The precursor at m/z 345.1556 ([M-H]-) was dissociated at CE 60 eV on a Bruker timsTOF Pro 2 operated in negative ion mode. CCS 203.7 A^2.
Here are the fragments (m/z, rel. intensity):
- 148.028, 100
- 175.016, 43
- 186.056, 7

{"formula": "C17H22N4O4", "smiles": "CN(C)C(=O)N1CCC(C(=O)Nc2ccc3c(c2)oc(=O)n3C)CC1", "name": "N1,N1-dimethyl-N4-(3-methyl-2-oxo-2,3-dihydro-1,3-benzoxazol-6-yl)piperidine-1,4-dicarboxamide"}
